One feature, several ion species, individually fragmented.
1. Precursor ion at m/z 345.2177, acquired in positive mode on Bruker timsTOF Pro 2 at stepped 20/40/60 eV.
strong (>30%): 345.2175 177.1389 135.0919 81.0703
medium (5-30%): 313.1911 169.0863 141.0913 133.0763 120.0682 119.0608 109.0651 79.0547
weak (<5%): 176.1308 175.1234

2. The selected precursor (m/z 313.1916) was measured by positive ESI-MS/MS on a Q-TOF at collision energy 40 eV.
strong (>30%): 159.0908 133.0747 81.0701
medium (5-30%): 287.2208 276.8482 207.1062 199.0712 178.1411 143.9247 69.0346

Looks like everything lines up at 344.2104 from 345.2177 as [M+H]+; 344.2105 from 313.1916 as [M+H-CH3OH]+ neutral.
Suggest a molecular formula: C20H28N2O3
Which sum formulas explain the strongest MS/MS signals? from the [M+H-CH3OH]+ precursor, 159.0908 C10H11N2+; 133.0747 C8H9N2+; 81.0701 C6H9+; 69.0346 C4H5O+
Write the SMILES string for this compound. COC(=O)C1CCC(C(=O)N2c3ccccc3N(C)CCC2C)CC1
